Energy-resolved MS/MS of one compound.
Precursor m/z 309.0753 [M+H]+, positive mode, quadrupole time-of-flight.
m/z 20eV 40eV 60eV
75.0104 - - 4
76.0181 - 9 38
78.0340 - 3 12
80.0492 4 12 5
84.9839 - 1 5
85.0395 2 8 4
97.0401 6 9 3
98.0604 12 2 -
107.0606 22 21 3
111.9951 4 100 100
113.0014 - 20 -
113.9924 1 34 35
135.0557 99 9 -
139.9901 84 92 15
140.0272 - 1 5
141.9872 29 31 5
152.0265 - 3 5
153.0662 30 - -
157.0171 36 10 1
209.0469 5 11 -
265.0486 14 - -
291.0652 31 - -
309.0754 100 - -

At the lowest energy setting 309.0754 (C13H14ClN4O3+) is the base peak; at the highest, 111.9951 (C5H3ClN+) is.
Fragment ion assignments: 291.0652 C13H12ClN4O2+, 265.0486 C11H10ClN4O2+, 209.0469 C10H10ClN2O+, 157.0171 C6H6ClN2O+, 153.0662 C7H9N2O2+, 139.9901 C6H3ClNO+, 135.0557 C7H7N2O+, 111.9951 C5H3ClN+. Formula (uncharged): C13H13ClN4O3. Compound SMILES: O=C(NC1COCC1Oc1cn[nH]c1)c1cncc(Cl)c1.
